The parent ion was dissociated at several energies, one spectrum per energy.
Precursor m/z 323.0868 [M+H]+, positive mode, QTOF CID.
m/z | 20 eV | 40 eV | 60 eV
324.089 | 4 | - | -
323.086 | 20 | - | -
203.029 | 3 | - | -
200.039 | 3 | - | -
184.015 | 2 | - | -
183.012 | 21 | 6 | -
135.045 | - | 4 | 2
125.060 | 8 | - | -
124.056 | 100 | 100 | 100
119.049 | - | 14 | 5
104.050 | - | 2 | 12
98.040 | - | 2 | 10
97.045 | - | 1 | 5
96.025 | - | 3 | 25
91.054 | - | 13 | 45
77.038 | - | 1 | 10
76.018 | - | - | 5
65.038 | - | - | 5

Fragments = 183.012 C8H7O3S+, 124.056 C7H7FN+, 119.049 C8H7O+, 104.050 C7H6N+, 98.040 C5H5FN+, 96.025 C5H3FN+, 91.054 C7H7+
Formula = C15H15FN2O3S
Smiles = CC(NS(=O)(=O)c1cccc2c1OCC2)c1ncccc1F
